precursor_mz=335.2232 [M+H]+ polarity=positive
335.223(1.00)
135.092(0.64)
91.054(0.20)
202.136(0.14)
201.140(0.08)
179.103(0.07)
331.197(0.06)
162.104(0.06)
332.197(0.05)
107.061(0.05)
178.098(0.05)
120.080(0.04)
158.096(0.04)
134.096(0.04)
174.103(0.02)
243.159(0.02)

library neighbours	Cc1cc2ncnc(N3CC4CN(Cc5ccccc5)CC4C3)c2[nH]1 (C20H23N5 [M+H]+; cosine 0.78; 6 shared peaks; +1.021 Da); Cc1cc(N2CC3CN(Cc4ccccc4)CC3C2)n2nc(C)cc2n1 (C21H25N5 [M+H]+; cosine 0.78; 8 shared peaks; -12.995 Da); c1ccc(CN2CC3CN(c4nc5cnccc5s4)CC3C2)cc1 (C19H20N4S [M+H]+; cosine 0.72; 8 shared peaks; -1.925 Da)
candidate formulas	C21H26N4 (+0.5 ppm), C13H27F5N4 (+1.0 ppm), C15H31ClN4O2 (+7.1 ppm), C14H31N4O3P (+7.6 ppm); 21 CHNOPSFCl formulas within 10 ppm
formula	C21H26N4
fragments	202.136 C12H16N3+; 201.140 C13H17N2+; 162.104 C9H12N3+; 158.096 C11H12N+; 135.092 C8H11N2+; 120.080 C8H10N+; 107.061 C6H7N2+; 91.054 C7H7+
diagnostic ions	91.054 = benzyl/tropylium
rdbe	11
groups	tertiary amine; benzene ring; pyrrolidine; pyrimidine
smiles	c1cccc(CN2CC3CN(c4ncnc5c4CCCC5)CC3C2)c1
name	4-[(3aR,6aS)-5-benzyl-octahydropyrrolo[3,4-c]pyrrol-2-yl]-5,6,7,8-tetrahydroquinazoline
instrument	Bruker timsTOF Pro 2
collision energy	20/40/60 eV combined
ccs	176.9
